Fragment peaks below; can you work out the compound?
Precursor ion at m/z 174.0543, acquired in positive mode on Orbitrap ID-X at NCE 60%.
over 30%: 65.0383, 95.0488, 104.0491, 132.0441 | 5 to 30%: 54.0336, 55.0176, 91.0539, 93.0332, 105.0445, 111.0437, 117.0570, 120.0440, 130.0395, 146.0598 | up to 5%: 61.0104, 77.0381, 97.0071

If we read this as [M+H-H2O]+, the neutral should be 174.0543 + 17.0033 = 191.0576 Da.
5 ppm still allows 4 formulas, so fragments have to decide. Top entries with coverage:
C5H10ClN5O +1.0 ppm, 44%
C5H9F4NO2 +3.4 ppm, 2%
C10H9NO3 -3.4 ppm, 95%
C5H10ClN5O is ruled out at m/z 104.0491, a fragment that C10H9NO3 explains as C7H6N+.
C10H9NO3 is favoured by the fragmentation data (-3.4 ppm; RDBE 7).
Interpretation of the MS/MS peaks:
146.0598 C9H8NO+, loss of carbon monoxide (CO)
132.0441 C8H6NO+, loss of C2H2O
120.0440 C7H6NO+, loss of C3H2O
117.0570 C8H7N+, loss of C2HO2
104.0491 C7H6N+, loss of C3H2O2
77.0381 C6H5+, loss of C4H3NO2; phenyl
55.0176 C3H3O+, loss of C7H5NO
Candidate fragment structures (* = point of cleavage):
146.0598 *CCc1nc2ccccc2o1
132.0441 *Cc1nc2ccccc2o1
120.0440 *c1nc2ccccc2o1
55.0176 *CCC(*)=O
The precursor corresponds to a C10H9NO3 species with structure O=C(O)CCc1nc2ccccc2o1.
